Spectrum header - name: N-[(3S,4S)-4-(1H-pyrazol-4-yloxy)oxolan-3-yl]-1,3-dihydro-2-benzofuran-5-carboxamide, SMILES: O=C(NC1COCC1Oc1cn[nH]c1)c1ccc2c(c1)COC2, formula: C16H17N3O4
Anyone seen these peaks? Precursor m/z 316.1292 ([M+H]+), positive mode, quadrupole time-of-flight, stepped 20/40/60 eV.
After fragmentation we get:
MODERATE [5–30 %]: 216.1029	316.1300. INTENSE [> 30 %]: 91.0548	119.0497	147.0451.
CCS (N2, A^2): 172.3
